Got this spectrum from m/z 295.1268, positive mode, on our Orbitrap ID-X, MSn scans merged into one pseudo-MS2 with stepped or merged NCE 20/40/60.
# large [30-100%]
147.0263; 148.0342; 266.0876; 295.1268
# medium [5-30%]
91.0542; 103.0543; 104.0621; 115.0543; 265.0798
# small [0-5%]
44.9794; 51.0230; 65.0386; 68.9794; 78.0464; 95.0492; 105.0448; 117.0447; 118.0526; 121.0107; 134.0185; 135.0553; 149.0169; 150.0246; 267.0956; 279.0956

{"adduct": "[M+H]+", "neutral_mass": "294.1191", "formula": "C18H18N2S", "fragments": "279.0956 C17H15N2S+; 266.0876 C16H14N2S+; 265.0798 C16H13N2S+; 104.0621 C8H8+; 103.0543 C8H7+; 91.0542 C7H7+; 68.9794 C3HS+", "class": "Thiazoles", "groups": "benzene ring, pyridine, thiazole", "smiles": "CCCc1cc(-c2nc(-c3ccc(C)cc3)cs2)ccn1", "name": "Fatostatin"}
